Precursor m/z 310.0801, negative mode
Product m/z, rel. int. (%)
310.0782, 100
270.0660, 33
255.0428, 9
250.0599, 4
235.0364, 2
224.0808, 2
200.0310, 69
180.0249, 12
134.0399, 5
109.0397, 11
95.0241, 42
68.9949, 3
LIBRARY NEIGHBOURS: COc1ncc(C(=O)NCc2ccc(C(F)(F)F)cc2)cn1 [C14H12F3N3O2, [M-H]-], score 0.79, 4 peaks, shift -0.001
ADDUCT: [M-H]-
CANDIDATE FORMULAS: C11H19ClFN3O2S (+1.0 ppm), C19H15ClFN (-1.1 ppm), C14H12F3N3O2 (-2.5 ppm), C7H17F4N5S2 (+3.9 ppm), C8H17ClF3N3O4 (+4.5 ppm); 25 CHNOPSFCl formulas within 5 ppm
FORMULA: C14H12F3N3O2
RDBE: 9
NAME: 2-METHOXY-N-{[2-(TRIFLUOROMETHYL)PHENYL]METHYL}PYRIMIDINE-5-CARBOXAMIDE
SMILES: COc1ncc(C(=O)NCc2ccccc2C(F)(F)F)cn1
INSTRUMENT: Orbitrap ID-X
COLLISION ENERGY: NCE 20
